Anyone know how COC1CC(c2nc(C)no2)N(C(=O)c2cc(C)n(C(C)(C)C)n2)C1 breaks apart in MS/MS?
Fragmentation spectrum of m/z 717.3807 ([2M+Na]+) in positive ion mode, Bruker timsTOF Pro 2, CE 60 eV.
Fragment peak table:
165.102 24 C9H13N2O+
314.123 122 C13H17N5NaO3+
370.185 999 C17H25N5NaO3+
CCS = 268.3
